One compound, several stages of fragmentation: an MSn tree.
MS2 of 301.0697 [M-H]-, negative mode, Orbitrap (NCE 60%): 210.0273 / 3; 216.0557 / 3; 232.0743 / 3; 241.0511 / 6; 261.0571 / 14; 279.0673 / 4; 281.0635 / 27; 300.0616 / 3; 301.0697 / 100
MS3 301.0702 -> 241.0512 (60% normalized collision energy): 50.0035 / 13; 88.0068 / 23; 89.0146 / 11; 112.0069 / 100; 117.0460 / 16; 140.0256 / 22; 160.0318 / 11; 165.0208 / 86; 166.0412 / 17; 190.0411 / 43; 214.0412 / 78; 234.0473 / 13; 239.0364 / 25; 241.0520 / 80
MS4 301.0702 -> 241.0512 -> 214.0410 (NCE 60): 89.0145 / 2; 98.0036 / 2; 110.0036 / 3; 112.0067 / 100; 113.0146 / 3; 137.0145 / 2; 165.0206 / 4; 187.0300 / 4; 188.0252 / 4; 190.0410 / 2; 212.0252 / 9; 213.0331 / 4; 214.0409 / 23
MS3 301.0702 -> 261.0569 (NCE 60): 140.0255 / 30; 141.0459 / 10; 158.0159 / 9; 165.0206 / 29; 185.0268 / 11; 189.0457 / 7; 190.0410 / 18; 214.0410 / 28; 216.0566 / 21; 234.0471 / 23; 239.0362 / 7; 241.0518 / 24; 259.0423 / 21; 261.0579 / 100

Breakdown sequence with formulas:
C15H8F3N4- -(F3H3)-> C15H5N4- -(CHN)-> C14H4N3-
C15H8F3N4- -(F2H2)-> C15H6FN4-
{"formula": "C15H9F3N4", "smiles": "FC(F)(F)c1nc2ccc(-c3nc4ccccc4[nH]3)cc2[nH]1"}
